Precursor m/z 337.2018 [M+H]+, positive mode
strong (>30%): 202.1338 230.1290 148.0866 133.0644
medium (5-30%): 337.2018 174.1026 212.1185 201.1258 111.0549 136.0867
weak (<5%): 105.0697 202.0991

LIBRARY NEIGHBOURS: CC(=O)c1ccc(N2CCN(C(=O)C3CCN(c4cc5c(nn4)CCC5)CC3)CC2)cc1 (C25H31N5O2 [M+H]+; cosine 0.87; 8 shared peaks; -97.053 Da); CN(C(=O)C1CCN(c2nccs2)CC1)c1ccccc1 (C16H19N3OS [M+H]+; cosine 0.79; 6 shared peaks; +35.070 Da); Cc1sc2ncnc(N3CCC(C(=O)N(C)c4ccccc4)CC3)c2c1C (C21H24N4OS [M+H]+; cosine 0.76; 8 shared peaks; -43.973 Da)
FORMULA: C20H24N4O
FRAGMENTS: 230.1290 C13H16N3O+; 212.1185 C13H14N3+; 202.1338 C12H16N3+; 201.1258 C12H15N3+; 174.1026 C10H12N3+; 148.0866 C8H10N3+; 136.0867 C7H10N3+; 133.0644 C9H9O+
GROUPS: amide; benzene ring; piperidine
SMILES: Cc1cccc(NC(=O)C2CCN(c3ccc(C4CC4)nn3)CC2)c1
INSTRUMENT: Orbitrap ID-X
COLLISION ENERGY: NCE 45%
